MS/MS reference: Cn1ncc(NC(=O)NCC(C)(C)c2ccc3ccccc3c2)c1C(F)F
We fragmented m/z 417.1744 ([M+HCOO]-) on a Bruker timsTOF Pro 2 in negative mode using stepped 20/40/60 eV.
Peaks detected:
126.0478: I = 0.088 C5H5FN3-
146.0538: I = 0.063 C5H6F2N3-
162.0549: I = 0.045
275.0943: I = 0.021
331.1568: I = 0.229 C20H19N4O-
351.1620: I = 0.065 C20H20FN4O-
371.1686: I = 1.000 C20H21F2N4O-
Ion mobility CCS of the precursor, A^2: 201.7
